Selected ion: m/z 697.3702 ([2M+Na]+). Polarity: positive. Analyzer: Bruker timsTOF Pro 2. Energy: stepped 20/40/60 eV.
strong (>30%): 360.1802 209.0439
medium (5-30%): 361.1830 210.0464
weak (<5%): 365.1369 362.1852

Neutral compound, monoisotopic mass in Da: 337.1903. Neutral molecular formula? C19H23N5O. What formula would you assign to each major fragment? 360.1802 C19H23N5NaO+; 209.0439 C9H6N4NaO+. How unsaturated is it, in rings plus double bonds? 11. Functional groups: urea, pyridine, pyrazole. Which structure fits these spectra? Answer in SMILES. c1ccnc(-n2cccn2)c1NC(=O)NC12CC3CC(CC(C3)C1)C2.
